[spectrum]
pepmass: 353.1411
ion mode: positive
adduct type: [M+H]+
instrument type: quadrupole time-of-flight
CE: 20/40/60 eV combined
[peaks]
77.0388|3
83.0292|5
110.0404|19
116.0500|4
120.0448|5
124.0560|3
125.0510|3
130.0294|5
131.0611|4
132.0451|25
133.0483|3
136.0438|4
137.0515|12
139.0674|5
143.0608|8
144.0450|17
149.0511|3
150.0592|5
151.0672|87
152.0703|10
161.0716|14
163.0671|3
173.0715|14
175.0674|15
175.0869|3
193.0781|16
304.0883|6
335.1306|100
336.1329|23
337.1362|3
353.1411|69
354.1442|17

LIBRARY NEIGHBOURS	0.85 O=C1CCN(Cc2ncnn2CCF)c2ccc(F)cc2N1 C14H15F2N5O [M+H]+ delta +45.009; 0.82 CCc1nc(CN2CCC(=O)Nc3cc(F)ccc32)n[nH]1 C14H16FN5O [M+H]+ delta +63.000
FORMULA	C19H17FN4O2
PRECURSOR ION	C19H18FN4O2+
NEUTRAL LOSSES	H2O (water) to 335.1306
NAME	8-fluoro-5-[(3-methyl-4-oxo-3,4-dihydroquinazolin-2-yl)methyl]-2,3,4,5-tetrahydro-1H-1,5-benzodiazepin-2-one
SMILES	c12ccc(F)cc1NC(=O)CCN2Cc1nc2ccccc2c(=O)n1C
